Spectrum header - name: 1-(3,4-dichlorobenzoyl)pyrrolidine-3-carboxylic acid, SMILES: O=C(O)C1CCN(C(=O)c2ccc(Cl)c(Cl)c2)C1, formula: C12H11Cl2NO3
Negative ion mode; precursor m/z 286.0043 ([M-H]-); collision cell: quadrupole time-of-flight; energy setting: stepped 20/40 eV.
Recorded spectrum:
#mz  RelativeIntensity  Ion
144.962  38  C6H3Cl2-
187.967  5  C7H4Cl2NO-
242.015  100  C11H10Cl2NO-
286.005  40  C12H10Cl2NO3-
